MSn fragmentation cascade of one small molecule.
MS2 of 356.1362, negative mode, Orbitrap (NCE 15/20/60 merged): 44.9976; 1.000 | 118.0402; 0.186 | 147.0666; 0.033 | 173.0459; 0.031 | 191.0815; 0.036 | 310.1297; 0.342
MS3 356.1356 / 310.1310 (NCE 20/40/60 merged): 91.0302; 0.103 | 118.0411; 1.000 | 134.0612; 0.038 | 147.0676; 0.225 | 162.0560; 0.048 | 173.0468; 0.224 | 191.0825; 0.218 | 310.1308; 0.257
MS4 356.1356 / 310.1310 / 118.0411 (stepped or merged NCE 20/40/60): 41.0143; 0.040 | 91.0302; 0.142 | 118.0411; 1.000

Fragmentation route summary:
C17H18N5O4-, minus CH2O2 gives C16H16N5O2-, minus C10H12N2O2 gives C6H4N3-
adduct	[M+HCOO]-
formula	C16H17N5O2
smiles	COc1ccc(CNC(=O)NCc2nnc3ccccn23)cc1
